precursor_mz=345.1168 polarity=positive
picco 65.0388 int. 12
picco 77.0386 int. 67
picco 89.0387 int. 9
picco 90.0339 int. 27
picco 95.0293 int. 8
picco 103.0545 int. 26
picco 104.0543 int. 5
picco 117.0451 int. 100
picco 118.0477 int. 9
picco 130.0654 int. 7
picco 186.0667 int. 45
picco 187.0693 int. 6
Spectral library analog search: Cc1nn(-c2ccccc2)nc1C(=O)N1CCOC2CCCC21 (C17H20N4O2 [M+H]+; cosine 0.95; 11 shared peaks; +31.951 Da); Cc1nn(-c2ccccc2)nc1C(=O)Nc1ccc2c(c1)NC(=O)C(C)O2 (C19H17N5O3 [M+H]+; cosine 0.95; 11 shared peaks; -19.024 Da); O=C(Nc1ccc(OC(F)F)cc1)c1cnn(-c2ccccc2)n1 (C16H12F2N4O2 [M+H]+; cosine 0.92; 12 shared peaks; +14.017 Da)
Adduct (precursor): [M+H]+
Which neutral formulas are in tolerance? C17H14F2N4O2 (+3.0 ppm), C9H19ClF2N8S (-4.3 ppm), C9H22Cl2N8S (+8.7 ppm); 81 CHNOPSFCl formulas within 10 ppm
Proposed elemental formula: C17H14F2N4O2
Product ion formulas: 186.0667 C10H8N3O+, 95.0293 C6H4F+, 90.0339 C6H4N+, 77.0386 C6H5+, 65.0388 C5H5+
Top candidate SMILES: c1cccc(-n2nc(C)c(C(=O)Nc3ccc(OC(F)F)cc3)n2)c1
Instrument: Bruker timsTOF Pro 2
Collision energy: 60 eV
CCS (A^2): 183.7
